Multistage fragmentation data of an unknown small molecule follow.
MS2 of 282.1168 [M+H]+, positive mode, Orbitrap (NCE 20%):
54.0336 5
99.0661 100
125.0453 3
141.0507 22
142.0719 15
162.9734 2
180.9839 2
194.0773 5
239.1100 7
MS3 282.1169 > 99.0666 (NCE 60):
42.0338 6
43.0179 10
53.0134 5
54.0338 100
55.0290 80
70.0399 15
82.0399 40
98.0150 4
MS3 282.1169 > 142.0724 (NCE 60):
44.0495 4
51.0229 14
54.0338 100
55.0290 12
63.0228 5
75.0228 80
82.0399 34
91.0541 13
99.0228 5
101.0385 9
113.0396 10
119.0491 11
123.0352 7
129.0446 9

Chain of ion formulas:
C12H14F2N5O+ -(C9H7F2NO)-> C3H7N4+
C12H14F2N5O+ -(C8H6F2)-> C4H8N5O+
Formula: C12H13F2N5O
Propose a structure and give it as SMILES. CC(c1ccc(F)c(F)c1)n1cc(CNC(N)=O)nn1
